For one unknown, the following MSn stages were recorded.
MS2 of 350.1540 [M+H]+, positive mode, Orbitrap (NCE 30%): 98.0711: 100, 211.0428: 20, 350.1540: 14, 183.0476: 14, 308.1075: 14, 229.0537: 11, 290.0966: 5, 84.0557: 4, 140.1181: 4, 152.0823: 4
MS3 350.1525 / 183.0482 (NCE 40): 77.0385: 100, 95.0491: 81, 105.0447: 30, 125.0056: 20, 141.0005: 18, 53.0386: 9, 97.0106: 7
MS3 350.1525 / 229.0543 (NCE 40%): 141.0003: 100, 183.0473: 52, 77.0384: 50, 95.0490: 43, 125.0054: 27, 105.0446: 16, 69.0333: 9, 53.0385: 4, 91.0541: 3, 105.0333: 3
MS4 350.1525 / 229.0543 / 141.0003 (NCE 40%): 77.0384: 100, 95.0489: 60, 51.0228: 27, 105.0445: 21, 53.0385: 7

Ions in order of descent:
C17H24N3O3S+, minus C8H13N3O gives C9H11O2S+
Formula	C17H23N3O3S
Smiles	Cc1cc(NC(=O)CCCS(=O)(=O)c2ccccc2)n(C(C)C)n1
